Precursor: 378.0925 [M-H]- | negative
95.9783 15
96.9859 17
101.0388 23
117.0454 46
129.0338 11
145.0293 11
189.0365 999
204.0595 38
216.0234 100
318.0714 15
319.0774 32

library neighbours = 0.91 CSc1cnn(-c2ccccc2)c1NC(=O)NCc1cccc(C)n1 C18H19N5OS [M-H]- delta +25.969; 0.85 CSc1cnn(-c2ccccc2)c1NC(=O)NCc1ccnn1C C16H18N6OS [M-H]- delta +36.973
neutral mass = 379.0991
formula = C20H17N3O3S
smiles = CSc1cnn(-c2ccccc2)c1NC(=O)C1Cc2ccccc2C(=O)O1
name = N-[4-(methylsulfanyl)-1-phenyl-1H-pyrazol-5-yl]-1-oxo-3,4-dihydro-1H-2-benzopyran-3-carboxamide
instrument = Bruker timsTOF Pro 2
collision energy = 40 eV
ccs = 259.1
